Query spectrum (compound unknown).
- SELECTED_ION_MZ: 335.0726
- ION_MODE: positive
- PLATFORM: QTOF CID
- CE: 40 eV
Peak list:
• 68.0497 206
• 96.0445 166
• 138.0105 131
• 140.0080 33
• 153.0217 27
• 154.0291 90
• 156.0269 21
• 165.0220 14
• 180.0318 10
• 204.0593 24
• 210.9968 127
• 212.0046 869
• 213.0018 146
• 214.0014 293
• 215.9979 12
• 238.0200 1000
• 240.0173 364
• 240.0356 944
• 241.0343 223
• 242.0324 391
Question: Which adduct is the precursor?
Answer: [M+H]+
Question: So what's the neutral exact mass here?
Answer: 334.0655
Question: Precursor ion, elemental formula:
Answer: C15H16ClN4OS+
Question: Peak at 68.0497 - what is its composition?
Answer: C4H6N+
Question: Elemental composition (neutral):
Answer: C15H15ClN4OS
Question: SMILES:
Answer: CCn1c(SCc2conc2C)nnc1-c1cccc(Cl)c1
